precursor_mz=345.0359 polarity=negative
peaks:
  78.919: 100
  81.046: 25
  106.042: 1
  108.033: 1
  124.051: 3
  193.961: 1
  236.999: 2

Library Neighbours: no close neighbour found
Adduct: [M-H]-
Neutral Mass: 346.0429
Formula: C15H15BrN4O
Name: N-[2-(5-bromo-1H-indol-3-yl)ethyl]-5-methyl-1H-pyrazole-4-carboxamide
Smiles: Cc1[nH]ncc1C(=O)NCCc1c[nH]c2ccc(Br)cc12
Instrument: Bruker timsTOF Pro 2
Collision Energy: 60 eV
Ccs: 170.1
